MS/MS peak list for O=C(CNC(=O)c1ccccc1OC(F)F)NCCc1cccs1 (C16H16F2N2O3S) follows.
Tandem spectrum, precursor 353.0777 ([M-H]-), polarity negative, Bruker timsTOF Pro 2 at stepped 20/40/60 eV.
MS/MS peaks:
93.035:12 97.012:3 102.035:3 118.030:4 136.041:7 150.056:5 175.051:7 183.060:4 193.062:6 246.059:9 303.081:100
